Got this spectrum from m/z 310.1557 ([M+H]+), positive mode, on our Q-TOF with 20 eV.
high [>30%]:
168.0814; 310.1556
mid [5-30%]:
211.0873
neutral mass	309.1477
candidate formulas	C11H19N9S (0.0 ppm), C12H25Cl2N5 (-0.9 ppm), C18H19N3O2 (+2.3 ppm), C11H24FN5S2 (+8.8 ppm); 26 CHNOPSFCl formulas within 10 ppm
formula	C18H19N3O2
fragments	211.0873 C13H11N2O+, 168.0814 C12H10N+
smiles	O=C1NCCCC1C(=O)NCc1ccc(-c2cccnc2)cc1
